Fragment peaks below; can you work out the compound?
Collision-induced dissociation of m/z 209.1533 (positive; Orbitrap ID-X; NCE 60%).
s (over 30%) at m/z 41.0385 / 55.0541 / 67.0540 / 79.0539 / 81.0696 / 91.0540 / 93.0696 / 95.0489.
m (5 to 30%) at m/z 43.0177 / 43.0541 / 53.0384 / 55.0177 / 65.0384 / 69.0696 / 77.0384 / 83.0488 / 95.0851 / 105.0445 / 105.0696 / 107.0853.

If [M+H-H2O]+ is correct, the neutral compound is 209.1533 + 17.0033 = 226.1566 Da.
Formula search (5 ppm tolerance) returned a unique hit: C13H22O3 [-1.4 ppm; RDBE 3].
Explained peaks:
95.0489 C6H7O+, loss of C7H14O
93.0696 C7H9+, loss of C6H12O2
91.0540 C7H7+, loss of C6H14O2
81.0696 C6H9+, loss of C7H12O2
79.0539 C6H7+, loss of C7H14O2
69.0696 C5H9+, loss of C8H12O2
67.0540 C5H7+, loss of C8H14O2
55.0541 C4H7+, loss of C9H14O2
41.0385 C3H5+, loss of C10H16O2
Identified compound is (2S)-2-[(6S)-7-hydroxy-6-methyloctyl]-2H-furan-5-one; C13H22O3; CC(O)C(C)CCCCCC1C=CC(=O)O1
Ontology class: Fatty Acyls / Fatty alcohols
